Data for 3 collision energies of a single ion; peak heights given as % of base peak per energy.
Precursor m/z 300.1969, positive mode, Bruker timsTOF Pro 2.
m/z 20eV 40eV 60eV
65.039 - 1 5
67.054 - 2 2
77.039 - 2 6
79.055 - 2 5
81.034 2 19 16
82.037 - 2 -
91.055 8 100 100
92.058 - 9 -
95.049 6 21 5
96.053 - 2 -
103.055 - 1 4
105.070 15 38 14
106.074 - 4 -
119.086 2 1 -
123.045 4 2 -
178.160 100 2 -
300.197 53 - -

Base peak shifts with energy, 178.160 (C12H20N+) first, then 91.055 (C7H7+) at the top of the ramp.
Q: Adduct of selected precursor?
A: [M+H]+
Q: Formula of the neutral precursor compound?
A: C19H25NO2
Q: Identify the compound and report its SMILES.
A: CC(C)C(CNC(=O)CCc1ccoc1)Cc1ccccc1
